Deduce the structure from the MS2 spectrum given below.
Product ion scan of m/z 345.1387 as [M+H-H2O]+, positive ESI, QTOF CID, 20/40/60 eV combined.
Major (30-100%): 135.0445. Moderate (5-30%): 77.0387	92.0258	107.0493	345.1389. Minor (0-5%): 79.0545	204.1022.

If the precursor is [M+H-H2O]+, then M = 345.1387 + 17.0033 = 362.1420 Da.
Mass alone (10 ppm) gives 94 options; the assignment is C17H22N4O3S, error +2.0 ppm, RDBE 9.
Fragment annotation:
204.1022 C12H14NO2+, loss of C5H7N3S
135.0445 C8H7O2+, loss of C9H14N4S
107.0493 C7H7O+, loss of C10H14N4OS
92.0258 C4H2N3+, loss of C13H19NO2S
77.0387 C6H5+, loss of C11H16N4O2S; phenyl
Q: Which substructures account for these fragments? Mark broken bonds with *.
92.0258 *c1cc(N)nc(*)n1
The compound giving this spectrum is 2-[(4-amino-6-methylpyrimidin-2-yl)sulfanyl]-N-(3,4-diethoxyphenyl)acetamide, C17H22N4O3S, SMILES CCOc1ccc(NC(=O)CSc2nc(C)cc(N)n2)cc1OCC.
